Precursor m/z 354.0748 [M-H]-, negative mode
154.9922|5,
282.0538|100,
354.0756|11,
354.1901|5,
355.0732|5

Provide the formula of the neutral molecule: C16H18ClNO6. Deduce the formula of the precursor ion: C16H17ClNO6-. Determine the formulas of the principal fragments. 282.0538 C13H13ClNO4-, 154.9922 C7H4ClO2-. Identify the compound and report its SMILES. O=C(O)CCN(C(=O)c1cc(Cl)c2c(c1)OCO2)C1CCOCC1. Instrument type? Bruker timsTOF Pro 2. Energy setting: 20 eV. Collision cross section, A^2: 191.8.
